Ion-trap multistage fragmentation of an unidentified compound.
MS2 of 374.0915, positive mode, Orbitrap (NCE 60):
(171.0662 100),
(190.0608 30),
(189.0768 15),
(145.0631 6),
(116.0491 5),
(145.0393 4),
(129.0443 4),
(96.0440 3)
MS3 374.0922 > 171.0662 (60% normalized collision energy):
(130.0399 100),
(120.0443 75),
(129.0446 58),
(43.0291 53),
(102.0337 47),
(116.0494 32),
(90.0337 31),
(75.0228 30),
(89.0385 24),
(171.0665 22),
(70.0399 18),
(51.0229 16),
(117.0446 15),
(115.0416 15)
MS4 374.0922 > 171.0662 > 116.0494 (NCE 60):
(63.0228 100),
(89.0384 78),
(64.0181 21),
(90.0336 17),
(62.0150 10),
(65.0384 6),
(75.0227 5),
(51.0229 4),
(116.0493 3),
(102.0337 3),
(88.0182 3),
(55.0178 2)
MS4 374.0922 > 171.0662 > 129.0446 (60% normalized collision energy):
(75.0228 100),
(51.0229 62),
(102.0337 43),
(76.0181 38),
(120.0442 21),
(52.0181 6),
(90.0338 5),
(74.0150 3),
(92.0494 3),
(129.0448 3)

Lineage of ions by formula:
C16H16N5O4S+ -(C7H9NO4S)-> C9H7N4+ -(CHN3)-> C8H6N+
C16H16N5O4S+ -(C7H9NO4S)-> C9H7N4+ -(CH2N2)-> C8H5N2+
1. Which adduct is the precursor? [M+H]+
2. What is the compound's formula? C16H15N5O4S
3. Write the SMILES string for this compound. CCOc1ncccc1S(=O)(=O)NC(=O)c1ccc(-n2cnnc2)cc1
